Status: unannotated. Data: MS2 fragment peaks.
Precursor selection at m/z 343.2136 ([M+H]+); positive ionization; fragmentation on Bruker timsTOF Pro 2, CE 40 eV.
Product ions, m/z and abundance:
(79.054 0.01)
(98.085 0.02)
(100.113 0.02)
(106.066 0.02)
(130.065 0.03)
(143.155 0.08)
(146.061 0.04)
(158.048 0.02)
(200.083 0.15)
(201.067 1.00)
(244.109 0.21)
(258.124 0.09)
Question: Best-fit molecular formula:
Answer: C19H26N4O2
Question: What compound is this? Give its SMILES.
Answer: Cc1ccc(-n2[nH]c(C(=O)N3CCN(C)CC3C(C)C)cc2=O)cc1
Question: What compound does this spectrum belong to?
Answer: 5-[4-methyl-2-(propan-2-yl)piperazine-1-carbonyl]-2-(4-methylphenyl)-2,3-dihydro-1H-pyrazol-3-one
